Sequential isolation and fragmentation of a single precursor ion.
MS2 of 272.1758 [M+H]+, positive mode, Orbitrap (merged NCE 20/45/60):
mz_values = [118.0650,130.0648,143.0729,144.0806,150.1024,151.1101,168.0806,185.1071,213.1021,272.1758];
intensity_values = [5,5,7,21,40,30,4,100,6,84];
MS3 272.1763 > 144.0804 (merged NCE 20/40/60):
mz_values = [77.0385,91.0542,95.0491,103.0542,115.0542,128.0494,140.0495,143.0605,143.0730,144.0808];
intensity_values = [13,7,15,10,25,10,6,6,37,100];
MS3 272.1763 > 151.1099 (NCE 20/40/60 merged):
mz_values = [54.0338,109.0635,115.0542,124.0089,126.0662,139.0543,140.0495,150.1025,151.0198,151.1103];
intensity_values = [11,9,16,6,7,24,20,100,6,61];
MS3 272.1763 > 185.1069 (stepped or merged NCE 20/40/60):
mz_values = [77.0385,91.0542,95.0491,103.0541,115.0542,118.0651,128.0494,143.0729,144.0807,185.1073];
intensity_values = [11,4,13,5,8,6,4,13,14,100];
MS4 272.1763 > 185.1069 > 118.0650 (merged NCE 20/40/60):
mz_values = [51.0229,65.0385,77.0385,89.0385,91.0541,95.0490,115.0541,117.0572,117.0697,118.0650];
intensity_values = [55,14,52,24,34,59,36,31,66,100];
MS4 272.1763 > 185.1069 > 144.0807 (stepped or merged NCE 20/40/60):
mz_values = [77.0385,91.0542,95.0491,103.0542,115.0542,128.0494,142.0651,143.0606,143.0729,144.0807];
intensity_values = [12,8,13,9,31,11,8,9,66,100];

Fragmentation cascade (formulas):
C16H22N3O+ -(C8H9O)-> C8H13N3+
C16H22N3O+ -(C4H9NO)-> C12H13N2+ -(C2H3N)-> C10H10N+
FORMULA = C16H21N3O
SMILES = n1c(C)c(CC(=O)NC(C)C)c(C)n1-c1ccccc1
